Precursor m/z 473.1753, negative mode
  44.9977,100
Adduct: [M+HCOO]-
Candidate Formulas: C21H22F2N6O2 (-0.3 ppm), C15H27ClF6N4O (-1.5 ppm), C24H29FN2S2 (+3.5 ppm), C14H28N4O11 (+3.8 ppm), C24H29O5P (+4.3 ppm); 84 CHNOPSFCl formulas within 5 ppm
Formula: C21H22F2N6O2
Groups: alcohol, urea, benzene ring, pyrrolidine, pyrazole, pyrimidine, aryl fluoride
Smiles: O=C(Nc1cnn2ccc(N3CCCC3c3cc(F)ccc3F)nc12)N1CCC(O)C1
Name: Larotrectinib
Instrument: Orbitrap ID-X
Collision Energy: 20% (normalized)
